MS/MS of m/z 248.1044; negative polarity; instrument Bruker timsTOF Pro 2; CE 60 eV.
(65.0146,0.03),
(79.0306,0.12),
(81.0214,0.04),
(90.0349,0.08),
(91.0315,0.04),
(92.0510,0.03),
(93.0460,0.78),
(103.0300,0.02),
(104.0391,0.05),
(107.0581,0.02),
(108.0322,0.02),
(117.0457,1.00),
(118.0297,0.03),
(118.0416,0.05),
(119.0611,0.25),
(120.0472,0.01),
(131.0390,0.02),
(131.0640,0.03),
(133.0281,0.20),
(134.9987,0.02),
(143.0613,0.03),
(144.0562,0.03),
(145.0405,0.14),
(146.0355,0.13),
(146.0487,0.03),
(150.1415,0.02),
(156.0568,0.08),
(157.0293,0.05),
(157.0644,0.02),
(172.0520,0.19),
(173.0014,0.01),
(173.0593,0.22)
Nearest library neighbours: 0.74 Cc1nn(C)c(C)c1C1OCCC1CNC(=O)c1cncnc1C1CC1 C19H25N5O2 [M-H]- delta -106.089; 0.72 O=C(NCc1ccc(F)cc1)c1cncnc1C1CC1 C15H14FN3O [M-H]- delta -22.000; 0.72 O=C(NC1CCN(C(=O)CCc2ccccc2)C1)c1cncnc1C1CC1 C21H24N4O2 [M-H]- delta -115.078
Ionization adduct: [M-H]-
What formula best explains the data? C12H15N3O3
Key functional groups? carboxylic acid; amide; pyrimidine
What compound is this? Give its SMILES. CCC(NC(=O)c1cncnc1C1CC1)C(=O)O
Identify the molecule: (2S)-2-[(4-cyclopropylpyrimidin-5-yl)formamido]butanoic acid
